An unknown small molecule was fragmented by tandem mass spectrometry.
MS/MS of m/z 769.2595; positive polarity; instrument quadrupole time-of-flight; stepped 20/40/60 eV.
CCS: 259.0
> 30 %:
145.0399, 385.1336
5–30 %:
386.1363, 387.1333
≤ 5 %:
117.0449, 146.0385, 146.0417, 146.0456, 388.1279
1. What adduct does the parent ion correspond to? [2M+H]+
2. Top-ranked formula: C19H20N4O3S
3. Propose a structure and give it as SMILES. c1cccc(S(=O)(=O)NC2CCN(C(=O)c3ccc4[nH]cnc4c3)CC2)c1
